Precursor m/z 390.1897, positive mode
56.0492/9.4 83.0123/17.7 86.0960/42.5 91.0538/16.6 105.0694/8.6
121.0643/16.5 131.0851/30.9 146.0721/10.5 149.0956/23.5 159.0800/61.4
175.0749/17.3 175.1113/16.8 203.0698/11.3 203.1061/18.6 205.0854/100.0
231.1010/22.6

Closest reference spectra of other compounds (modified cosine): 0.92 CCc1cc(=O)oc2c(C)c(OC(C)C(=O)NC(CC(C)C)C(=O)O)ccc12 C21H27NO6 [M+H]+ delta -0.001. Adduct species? [M+H]+. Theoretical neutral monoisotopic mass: 389.1838. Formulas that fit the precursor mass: C14H30ClF2N5OS (-0.9 ppm), C19H29F2NO3S (-3.1 ppm), C21H27NO6 (-3.6 ppm); 37 CHNOPSFCl formulas within 5 ppm. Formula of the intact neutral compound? C21H27NO6. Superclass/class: Carboxylic acids and derivatives. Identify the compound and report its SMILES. OC(=O)C(CC(C)C)NC(=O)C(C)Oc1ccc2c(C)c(C)c(=O)oc2c1C. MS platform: Orbitrap ID-X. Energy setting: NCE 60.
